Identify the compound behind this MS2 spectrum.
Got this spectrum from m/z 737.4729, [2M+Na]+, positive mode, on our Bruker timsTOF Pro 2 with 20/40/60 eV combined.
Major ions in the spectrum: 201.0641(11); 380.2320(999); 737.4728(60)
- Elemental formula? C21H31N3O2
- In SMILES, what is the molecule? CCN(C(=O)CCc1c(C)nc(C)[nH]c1=O)C1C2CC3CC(C2)CC1C3
